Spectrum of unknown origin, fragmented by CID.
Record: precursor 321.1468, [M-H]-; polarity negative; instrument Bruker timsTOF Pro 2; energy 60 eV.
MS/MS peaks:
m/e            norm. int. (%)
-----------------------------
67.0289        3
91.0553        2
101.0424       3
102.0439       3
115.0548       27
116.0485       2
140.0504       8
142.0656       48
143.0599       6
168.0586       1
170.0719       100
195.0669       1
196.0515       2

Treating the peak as [M-H]- leaves a neutral of 321.1468 + 1.0073 = 322.1541 Da.
Mass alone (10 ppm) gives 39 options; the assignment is C17H18N6O, error -0.4 ppm, RDBE 12.
Major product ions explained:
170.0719 C10H8N3-, loss of C7H9N3O
140.0504 C10H6N-, loss of C7H11N5O
Each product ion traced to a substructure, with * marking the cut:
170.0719 *Nc1ccc(-c2ccccc2)nn1
Correct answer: c1cn(CCCNC(=O)Nc2ccc(-c3ccccc3)nn2)cn1 with formula C17H18N6O
